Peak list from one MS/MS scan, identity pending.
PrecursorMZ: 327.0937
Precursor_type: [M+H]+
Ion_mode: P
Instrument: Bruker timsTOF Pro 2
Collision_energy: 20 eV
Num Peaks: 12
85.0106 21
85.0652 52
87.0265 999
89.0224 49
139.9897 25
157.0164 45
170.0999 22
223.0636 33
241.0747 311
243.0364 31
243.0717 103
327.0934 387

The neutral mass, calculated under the [M+H]+ assumption, is 327.0937 - 1.0073 = 326.0864 Da.
84 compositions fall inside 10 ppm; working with C15H19ClN2O2S (+2.6 ppm; RDBE 7).
The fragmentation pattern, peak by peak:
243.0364 C10H12ClN2OS+, loss of C5H8O
241.0747 C11H14ClN2O2+, loss of C4H6S
223.0636 C11H12ClN2O+, loss of C4H8OS
157.0164 C6H6ClN2O+, loss of C9H14OS
87.0265 C4H7S+, loss of C11H13ClN2O2
85.0652 C5H9O+, loss of C10H11ClN2OS
Identified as O=C(c1ccc(Cl)cn1)N(CC1CCCO1)C1CCSC1 (molecular formula C15H19ClN2O2S).
